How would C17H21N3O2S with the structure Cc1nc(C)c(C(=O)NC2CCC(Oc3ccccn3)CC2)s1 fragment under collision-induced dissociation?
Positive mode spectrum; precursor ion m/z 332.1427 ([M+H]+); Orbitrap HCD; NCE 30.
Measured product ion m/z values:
[
[81.070,9] C6H9+
[96.044,3] C5H6NO+
[140.016,31] C6H6NOS+
[157.043,29] C6H9N2OS+
[237.106,100] C12H17N2OS+
[332.143,2] C17H22N3O2S+
]
